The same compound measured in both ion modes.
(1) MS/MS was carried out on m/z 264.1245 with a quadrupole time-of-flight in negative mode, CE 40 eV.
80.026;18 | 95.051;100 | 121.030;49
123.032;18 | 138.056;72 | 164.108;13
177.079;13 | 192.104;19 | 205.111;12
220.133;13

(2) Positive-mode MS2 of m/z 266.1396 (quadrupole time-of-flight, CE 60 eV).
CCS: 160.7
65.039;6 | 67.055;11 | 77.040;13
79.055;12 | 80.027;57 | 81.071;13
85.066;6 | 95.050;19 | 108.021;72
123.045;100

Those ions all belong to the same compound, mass 265.1318 from 264.1245 as [M-H]-, 265.1323 from 266.1396 as [M+H]+.
Molecular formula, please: C14H19NO4. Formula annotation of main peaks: from the [M-H]- precursor, 192.104 C11H14NO2-; 138.056 C7H8NO2-; 123.032 C6H5NO2-; 121.030 C7H5O2-; 95.051 C6H7O-. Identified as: 2-[1-(2-ethylfuran-3-carbonyl)piperidin-4-yl]acetic acid. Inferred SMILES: CCc1occc1C(=O)N1CCC(CC(=O)O)CC1.
